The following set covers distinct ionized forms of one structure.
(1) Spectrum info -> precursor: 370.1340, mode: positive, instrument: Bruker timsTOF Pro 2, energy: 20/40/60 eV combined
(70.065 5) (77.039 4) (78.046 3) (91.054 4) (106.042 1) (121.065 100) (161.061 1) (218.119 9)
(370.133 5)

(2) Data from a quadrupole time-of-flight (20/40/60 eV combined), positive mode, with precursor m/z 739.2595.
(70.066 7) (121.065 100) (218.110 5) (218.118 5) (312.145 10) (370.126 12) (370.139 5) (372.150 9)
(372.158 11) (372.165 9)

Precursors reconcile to 369.1267 from 370.1340 as [M+H]+; 369.1261 from 739.2595 as [2M+H]+.
Question: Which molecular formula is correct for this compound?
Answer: C18H19N5O2S
Question: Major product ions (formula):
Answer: from the [M+H]+ precursor, 218.119 C13H16NO2+, 121.065 C8H9O+, 91.054 C7H7+, 77.039 C6H5+, 70.065 C4H8N+
Question: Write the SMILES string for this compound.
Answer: n1c(-c2cccs2)nnn1CC(=O)N(Cc1ccc(OC)cc1)C1CC1
Question: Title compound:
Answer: N-cyclopropyl-N-[(4-methoxyphenyl)methyl]-2-[5-(thiophen-2-yl)-2H-1,2,3,4-tetrazol-2-yl]acetamide
